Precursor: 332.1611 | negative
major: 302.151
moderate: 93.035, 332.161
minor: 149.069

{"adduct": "[M-H]-", "candidate_formulas": "C17H23N3O4 (-1.4 ppm), C12H23F4N3O3 (+2.5 ppm), C10H20F5N7 (-5.0 ppm), C16H28ClNO4 (-6.9 ppm); 33 CHNOPSFCl formulas within 10 ppm", "formula": "C17H23N3O4", "precursor_ion": "C17H22N3O4-", "fragments": "302.151 C16H20N3O3-, 93.035 C6H5O-", "smiles": "C1(c2c(C)nn(C)c2C)OCCC1NC(=O)c1oc(CO)cc1C", "instrument": "Bruker timsTOF Pro 2", "collision_energy": "20/40 eV combined", "ccs": "186.4"}
